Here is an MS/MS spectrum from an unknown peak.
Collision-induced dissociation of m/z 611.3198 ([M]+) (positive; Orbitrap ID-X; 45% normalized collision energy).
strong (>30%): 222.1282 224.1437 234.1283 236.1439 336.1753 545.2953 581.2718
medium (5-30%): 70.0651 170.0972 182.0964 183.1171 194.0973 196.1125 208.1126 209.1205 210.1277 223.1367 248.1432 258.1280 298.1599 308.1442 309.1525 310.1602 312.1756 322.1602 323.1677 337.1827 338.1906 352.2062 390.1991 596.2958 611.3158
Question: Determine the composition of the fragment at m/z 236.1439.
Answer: C17H18N+
Question: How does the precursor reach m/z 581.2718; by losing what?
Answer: C2H6
Question: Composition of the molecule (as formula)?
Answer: C42H44ClN2+
Question: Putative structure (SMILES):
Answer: CCN1C(=CC=C2CCCC(C=CC3=[N+](CC)c4ccc5ccccc5c4C3(C)C)=C2Cl)C(C)(C)c2c1ccc1ccccc21
